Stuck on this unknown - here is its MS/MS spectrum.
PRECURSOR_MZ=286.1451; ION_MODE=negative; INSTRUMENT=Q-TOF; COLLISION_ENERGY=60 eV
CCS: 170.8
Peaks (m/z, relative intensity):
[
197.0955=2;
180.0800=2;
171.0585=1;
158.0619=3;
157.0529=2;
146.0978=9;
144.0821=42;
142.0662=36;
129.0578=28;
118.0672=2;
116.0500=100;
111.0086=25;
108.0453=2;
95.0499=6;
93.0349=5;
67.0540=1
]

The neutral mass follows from [M-H]- as 286.1451 + 1.0073 = 287.1524 Da.
Candidate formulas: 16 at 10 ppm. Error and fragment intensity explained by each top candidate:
C17H21NO3 +0.8 ppm, 99%
C10H18FN7O2 +6.2 ppm, 87%
C15H18FN5 -7.8 ppm, 89%
The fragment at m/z 111.0086 argues against C15H18FN5, since only C17H21NO3 gives a fit, namely C5H3O3-.
Looks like C17H21NO3 is the answer: fragments fit, +0.8 ppm, RDBE 8.
My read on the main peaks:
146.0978 C10H12N-, loss of C7H8O3
144.0821 C10H10N-, loss of C7H10O3
142.0662 C10H8N-, loss of C7H12O3
116.0500 C8H6N-, loss of C9H14O3
111.0086 C5H3O3-, loss of C12H17N
95.0499 C6H7O-, loss of C11H13NO2
93.0349 C6H5O-, loss of C11H15NO2
Fragment-to-structure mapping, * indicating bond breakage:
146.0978 *N1CCCCc2ccccc21
144.0821 *N1CCCCc2ccccc21
The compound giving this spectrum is 1-[2-oxo-2-(2,3,4,5-tetrahydro-1H-1-benzazepin-1-yl)ethyl]cyclobutane-1-carboxylic acid, C17H21NO3, SMILES O=C(CC1(C(=O)O)CCC1)N1CCCCc2ccccc21.
